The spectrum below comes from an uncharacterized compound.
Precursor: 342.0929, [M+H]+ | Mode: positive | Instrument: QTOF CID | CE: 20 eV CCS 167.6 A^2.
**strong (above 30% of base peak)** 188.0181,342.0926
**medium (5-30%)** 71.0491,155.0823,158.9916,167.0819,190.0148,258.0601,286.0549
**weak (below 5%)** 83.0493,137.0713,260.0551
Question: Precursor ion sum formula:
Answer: C14H17FN3O4S+
Question: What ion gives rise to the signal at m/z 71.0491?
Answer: C4H7O+
Question: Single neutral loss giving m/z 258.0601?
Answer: C3H4N2O
Question: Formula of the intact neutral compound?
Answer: C14H16FN3O4S
Question: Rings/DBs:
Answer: 8
Question: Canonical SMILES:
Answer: Cc1noc(C2OCCC2CNS(=O)(=O)c2ccccc2F)n1
Question: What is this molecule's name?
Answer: 2-fluoro-N-{[(2S,3S)-2-(3-methyl-1,2,4-oxadiazol-5-yl)oxolan-3-yl]methyl}benzene-1-sulfonamide
